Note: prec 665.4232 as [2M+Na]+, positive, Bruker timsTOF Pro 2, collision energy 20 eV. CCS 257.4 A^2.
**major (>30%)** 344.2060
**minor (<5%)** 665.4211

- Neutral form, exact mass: 321.2165
- Give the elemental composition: C16H27N5O2
